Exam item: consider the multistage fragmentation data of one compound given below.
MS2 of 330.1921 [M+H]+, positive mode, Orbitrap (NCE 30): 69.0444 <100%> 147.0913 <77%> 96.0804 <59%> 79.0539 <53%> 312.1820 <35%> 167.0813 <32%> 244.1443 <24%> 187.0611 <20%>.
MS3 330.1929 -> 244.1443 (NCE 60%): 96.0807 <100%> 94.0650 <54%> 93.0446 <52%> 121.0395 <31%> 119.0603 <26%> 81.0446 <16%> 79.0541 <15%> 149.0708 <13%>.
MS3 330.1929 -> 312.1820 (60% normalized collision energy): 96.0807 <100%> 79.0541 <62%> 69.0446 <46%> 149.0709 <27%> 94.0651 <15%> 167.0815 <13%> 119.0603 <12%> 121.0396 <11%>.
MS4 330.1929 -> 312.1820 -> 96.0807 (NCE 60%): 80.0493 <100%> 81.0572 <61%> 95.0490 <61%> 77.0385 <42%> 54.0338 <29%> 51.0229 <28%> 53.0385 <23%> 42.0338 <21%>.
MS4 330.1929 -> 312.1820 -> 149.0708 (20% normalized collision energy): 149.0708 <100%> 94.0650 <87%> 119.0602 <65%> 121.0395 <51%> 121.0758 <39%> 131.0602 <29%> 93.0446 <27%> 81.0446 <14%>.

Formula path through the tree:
C17H24N5O2+ -(C3H6N2O)-> C14H18N3O+
C17H24N5O2+ -(H2O)-> C17H22N5O+ -(C11H12N4O)-> C6H10N+
C17H24N5O2+ -(H2O)-> C17H22N5O+ -(C9H13N3)-> C8H9N2O+
Formula: C17H23N5O2
Smiles: O=C(NC1CC(Cn2cccn2)CC1O)c1[nH]ncc1C1CCC1
